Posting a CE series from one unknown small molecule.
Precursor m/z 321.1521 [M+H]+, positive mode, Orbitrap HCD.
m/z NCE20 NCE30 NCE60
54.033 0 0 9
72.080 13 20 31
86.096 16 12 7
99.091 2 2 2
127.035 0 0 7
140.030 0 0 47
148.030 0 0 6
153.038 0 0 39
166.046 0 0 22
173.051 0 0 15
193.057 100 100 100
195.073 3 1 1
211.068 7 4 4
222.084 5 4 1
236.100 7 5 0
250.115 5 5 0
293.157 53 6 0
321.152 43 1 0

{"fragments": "293.157 C15H19F2N4+, 193.057 C10H7F2N2+, 173.051 C10H6FN2+, 86.096 C5H12N+, 72.080 C4H10N+", "formula": "C16H18F2N4O", "smiles": "c1(CN2CC(=O)N(C)C(C)C2)ccn(-c2c(F)cccc2F)n1"}
